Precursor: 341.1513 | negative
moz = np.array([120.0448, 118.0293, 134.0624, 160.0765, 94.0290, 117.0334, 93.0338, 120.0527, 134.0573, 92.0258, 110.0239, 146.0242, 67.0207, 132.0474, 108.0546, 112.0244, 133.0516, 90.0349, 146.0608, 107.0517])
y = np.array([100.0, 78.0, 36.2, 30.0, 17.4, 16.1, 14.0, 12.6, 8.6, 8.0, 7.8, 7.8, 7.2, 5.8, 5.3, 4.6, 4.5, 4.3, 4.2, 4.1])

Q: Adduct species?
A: [M-H]-
Q: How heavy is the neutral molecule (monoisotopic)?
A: 342.1580
Q: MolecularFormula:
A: C19H22N2O4
Q: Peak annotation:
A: 160.0765 C10H10NO-; 134.0624 C8H8NO-; 120.0448 C7H6NO-; 118.0293 C7H4NO-; 117.0334 C8H5O-; 94.0290 C5H4NO-; 93.0338 C6H5O-; 92.0258 C6H4O-
Q: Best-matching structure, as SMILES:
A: c1cc(C(NC(=O)C(C)NC(=O)c2ccoc2)C2CC2)ccc1OC
Q: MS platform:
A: Bruker timsTOF Pro 2
Q: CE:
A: 60 eV
Q: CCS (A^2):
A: 187.5
